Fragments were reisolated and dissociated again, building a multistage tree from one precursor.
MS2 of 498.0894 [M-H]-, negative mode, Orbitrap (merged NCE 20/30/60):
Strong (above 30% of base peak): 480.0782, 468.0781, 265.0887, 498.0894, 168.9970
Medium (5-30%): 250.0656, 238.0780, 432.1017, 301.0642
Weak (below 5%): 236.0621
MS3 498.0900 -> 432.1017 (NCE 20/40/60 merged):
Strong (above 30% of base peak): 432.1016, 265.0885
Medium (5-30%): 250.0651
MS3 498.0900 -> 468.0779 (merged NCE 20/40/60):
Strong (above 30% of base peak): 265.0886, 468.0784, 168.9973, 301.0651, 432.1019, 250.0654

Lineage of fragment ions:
C24H19Cl2FN5O2- -(CH3ClO)-> C23H16ClFN5O-
C24H19Cl2FN5O2- -(CH2O)-> C23H17Cl2FN5O-
Composition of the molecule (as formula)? C24H20Cl2FN5O2
Into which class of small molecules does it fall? Organic acids and derivatives > Carboxylic acids and derivatives > Carboxylic acid derivatives
Give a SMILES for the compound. Cc1cnc(Nc2ccc(F)cc2Cl)nc1-c1c[nH]c(C(=O)NC(CO)c2cccc(Cl)c2)c1
Give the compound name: VX-11e
